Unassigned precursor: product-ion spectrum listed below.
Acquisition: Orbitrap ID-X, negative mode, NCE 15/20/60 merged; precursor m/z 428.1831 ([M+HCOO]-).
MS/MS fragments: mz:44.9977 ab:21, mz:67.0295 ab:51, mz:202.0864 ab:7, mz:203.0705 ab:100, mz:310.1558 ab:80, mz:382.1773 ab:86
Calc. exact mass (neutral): 383.1845. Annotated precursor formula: C22H26N3O6-. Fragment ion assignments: 382.1773 C21H24N3O4-, 310.1558 C18H20N3O2-, 203.0705 C12H11O3-, 202.0864 C12H12NO2-, 67.0295 C3H3N2-. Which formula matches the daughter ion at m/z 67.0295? C3H3N2-. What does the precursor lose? CH2O2 (formic acid from the adduct) to 382.1773. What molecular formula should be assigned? C21H25N3O4. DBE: 11. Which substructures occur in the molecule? amide; benzene ring; imidazole. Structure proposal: CCCc1cc(=O)oc2cc(OC(C)C(=O)NCCCn3ccnc3)ccc12.
